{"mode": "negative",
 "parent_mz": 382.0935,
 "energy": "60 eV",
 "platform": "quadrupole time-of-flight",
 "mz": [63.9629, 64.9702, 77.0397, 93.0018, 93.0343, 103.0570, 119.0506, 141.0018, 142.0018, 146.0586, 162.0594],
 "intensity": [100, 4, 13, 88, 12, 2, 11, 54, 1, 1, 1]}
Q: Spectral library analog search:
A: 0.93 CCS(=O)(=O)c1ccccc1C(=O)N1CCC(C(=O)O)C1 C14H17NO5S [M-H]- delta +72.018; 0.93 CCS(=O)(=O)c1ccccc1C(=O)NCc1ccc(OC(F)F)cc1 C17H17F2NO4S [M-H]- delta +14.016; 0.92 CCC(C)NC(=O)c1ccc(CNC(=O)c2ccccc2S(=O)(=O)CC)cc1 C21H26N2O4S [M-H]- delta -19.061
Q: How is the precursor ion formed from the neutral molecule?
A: [M-H]-
Q: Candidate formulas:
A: C18H19F2NO4S (+1.3 ppm), C11H19F5N3O4P (-6.7 ppm), C21H13F4N3 (-9.9 ppm); 138 CHNOPSFCl formulas within 10 ppm
Q: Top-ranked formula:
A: C18H19F2NO4S
Q: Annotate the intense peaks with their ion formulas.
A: 141.0018 C6H5O2S-, 93.0343 C6H5O-, 93.0018 C2H5O2S-, 77.0397 C6H5-, 63.9629 O2S-
Q: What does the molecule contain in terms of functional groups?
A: amide; sulfone; benzene ring
Q: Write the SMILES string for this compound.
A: CCS(=O)(=O)c1ccccc1C(=O)NC(C)c1cccc(OC(F)F)c1
